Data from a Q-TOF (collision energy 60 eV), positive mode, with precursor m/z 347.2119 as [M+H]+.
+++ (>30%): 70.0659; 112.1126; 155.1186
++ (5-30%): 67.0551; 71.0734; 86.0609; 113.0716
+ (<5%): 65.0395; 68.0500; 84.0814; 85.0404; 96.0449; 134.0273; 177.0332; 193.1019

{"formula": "C15H30N4O3S", "groups": "tertiary amine, sulfonamide, urea, pyrrolidine", "smiles": "C(=O)(NC1CCC(N(C)C)C1)N1CCC(S(=O)(=O)NC(C)C)C1", "name": "N-[3-(dimethylamino)cyclopentyl]-3-[(propan-2-yl)sulfamoyl]pyrrolidine-1-carboxamide"}
